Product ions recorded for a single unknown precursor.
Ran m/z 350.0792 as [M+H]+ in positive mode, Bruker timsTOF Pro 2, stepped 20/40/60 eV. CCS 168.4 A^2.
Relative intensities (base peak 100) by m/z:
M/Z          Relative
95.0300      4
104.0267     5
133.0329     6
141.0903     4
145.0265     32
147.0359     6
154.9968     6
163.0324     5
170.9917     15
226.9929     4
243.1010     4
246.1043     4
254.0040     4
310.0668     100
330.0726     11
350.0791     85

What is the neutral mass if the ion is [M+H]+? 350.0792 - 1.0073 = 349.0719 Da.
103 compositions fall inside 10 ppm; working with C13H14F3N3O3S (+3.2 ppm; RDBE 7).
Taking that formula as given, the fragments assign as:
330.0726 C13H14F2N3O3S+, loss of hydrogen fluoride (FH)
310.0668 C13H13FN3O3S+, loss of F2H2
254.0040 C9H5FN3O3S+, loss of C4H10F2
145.0265 C7H4F3+, loss of C6H11N3O3S
Which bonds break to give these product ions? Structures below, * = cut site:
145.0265 *c1ccccc1C(F)(F)F
Record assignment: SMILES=CC(C)(C)c1nc(NS(=O)(=O)c2ccccc2C(F)(F)F)no1; formula=C13H14F3N3O3S
